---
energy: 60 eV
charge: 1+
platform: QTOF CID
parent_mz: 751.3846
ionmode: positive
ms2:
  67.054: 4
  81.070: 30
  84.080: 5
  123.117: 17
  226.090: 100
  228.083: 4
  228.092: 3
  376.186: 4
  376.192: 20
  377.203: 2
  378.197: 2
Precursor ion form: [2M+H]+
Elemental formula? C21H29NO3S
Annotated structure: O=C(C1CCC2(CCC2)CC1)N1CCC(S(=O)(=O)c2ccccc2)CC1
Name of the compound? 4-(benzenesulfonyl)-1-{spiro[3.5]nonane-7-carbonyl}piperidine
